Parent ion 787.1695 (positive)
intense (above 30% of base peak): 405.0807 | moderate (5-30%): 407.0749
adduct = [2M+Na]+
formula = C18H17ClF2N2O3
instrument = Bruker timsTOF Pro 2
collision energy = stepped 20/40/60 eV
ccs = 276.0
